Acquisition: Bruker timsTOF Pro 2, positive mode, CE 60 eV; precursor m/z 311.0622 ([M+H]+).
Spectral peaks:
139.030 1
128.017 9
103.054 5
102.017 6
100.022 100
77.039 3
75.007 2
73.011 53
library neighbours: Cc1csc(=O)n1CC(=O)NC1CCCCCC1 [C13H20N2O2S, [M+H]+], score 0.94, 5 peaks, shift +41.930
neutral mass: 310.0543
formula: C14H15ClN2O2S
diagnostic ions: 77.039 = phenyl
smiles: Cc1csc(=O)n1CC(=O)NCCc1cccc(Cl)c1
